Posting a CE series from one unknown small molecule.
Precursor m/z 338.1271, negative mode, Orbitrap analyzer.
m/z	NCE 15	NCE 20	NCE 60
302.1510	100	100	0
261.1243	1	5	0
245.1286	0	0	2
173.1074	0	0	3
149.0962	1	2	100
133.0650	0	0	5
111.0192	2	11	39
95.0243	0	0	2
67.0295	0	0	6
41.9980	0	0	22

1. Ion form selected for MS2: [M+Cl]-
2. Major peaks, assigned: 302.1510 C16H20N3O3-; 41.9980 CNO-
3. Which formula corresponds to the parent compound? C16H21N3O3
4. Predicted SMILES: Cc1nonc1NC(=O)C(C)Oc1ccc(C(C)(C)C)cc1
